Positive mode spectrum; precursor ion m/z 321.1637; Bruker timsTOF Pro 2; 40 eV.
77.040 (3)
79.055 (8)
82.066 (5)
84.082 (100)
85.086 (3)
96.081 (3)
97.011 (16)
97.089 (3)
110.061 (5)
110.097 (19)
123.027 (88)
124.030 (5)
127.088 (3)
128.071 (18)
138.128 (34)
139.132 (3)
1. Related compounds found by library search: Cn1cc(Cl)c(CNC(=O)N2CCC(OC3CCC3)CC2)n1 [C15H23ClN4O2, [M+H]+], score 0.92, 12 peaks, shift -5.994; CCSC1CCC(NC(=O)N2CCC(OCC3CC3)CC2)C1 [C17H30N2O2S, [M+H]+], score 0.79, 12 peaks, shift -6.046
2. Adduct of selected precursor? [M+H]+
3. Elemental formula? C17H24N2O2S
4. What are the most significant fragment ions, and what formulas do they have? 138.128 C9H16N+; 128.071 C6H10NO2+; 123.027 C7H7S+; 110.097 C7H12N+; 84.082 C5H10N+
5. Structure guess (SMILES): O=C(NC1CC1c1ccsc1)N1CCC(OC2CCC2)CC1
